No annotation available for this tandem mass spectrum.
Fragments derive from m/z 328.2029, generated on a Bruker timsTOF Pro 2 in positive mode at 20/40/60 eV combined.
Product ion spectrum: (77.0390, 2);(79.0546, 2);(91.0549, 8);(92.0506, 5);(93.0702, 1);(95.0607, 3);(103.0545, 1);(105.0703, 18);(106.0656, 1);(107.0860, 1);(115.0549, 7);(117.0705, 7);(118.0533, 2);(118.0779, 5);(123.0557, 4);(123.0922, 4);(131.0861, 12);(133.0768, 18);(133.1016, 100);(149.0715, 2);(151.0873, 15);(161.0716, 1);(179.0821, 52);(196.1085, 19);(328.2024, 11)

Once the [M+H]+ adduct is accounted for, M = 328.2029 - 1.0073 = 327.1956 Da.
27 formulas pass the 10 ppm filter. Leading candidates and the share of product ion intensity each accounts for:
C16H26FN3O3 -0.6 ppm, 97%
C19H25N3O2 +2.9 ppm, 98%
C14H26ClN7 +5.5 ppm, 95%
C16H29N3O2S -7.4 ppm, 96%
Parsimony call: C19H25N3O2 (+2.9 ppm, RDBE 9) beats C16H26FN3O3, which covers the fragments equally but needs more heteroatom kinds.
Main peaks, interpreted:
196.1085 C9H14N3O2+, loss of C10H12
179.0821 C9H11N2O2+, loss of C10H15N
151.0873 C8H11N2O+, loss of C11H15NO
133.1016 C10H13+, loss of C9H13N3O2
133.0768 C8H9N2+, loss of C11H17NO2
131.0861 C10H11+, loss of C9H15N3O2
105.0703 C8H9+, loss of C11H17N3O2
The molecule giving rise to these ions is Cc1c(C)cccc1C(C)NC(=O)c1cn(C)nc1C1CCOC1 (C19H25N3O2).
